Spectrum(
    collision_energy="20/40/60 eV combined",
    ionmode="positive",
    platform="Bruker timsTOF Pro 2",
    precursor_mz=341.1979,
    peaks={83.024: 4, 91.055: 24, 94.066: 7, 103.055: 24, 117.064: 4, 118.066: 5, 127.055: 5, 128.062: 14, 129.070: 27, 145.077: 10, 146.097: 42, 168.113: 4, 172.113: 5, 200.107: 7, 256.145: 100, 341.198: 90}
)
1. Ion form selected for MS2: [M+H]+
2. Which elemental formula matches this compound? C19H24N4O2
3. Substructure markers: 91.055 = benzyl/tropylium
4. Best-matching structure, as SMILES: Cc1noc(C2CCCN(C(C(=O)NC3CC3)c3ccccc3)C2)n1
